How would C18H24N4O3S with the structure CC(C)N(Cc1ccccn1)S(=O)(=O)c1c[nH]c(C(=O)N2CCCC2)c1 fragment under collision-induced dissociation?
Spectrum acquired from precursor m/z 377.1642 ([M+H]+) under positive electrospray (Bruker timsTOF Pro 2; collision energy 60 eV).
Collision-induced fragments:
abundant (> 30 %): [92.0498 [C6H6N+]]
less abundant (5–30 %): [70.0653 [C4H8N+], 92.0132 [C5H2NO+], 94.0291 [C5H4NO+], 107.0605 [C6H7N2+], 108.0085, 109.0764 [C6H9N2+], 124.0763, 155.9754 [C5H2NO3S+], 163.0866 [C9H11N2O+], 171.0228, 179.0823]
CCS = 194.2
